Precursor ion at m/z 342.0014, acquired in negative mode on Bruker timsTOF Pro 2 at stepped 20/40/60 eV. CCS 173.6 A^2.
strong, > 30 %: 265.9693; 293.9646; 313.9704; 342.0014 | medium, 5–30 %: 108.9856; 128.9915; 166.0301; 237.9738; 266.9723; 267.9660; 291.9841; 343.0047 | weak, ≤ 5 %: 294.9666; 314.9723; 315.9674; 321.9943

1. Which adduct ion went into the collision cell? [M-H]-
2. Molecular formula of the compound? C14H11ClFNO4S
3. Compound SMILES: O=S(=O)(Nc1ccc2c(c1)OCCO2)c1ccc(Cl)cc1F
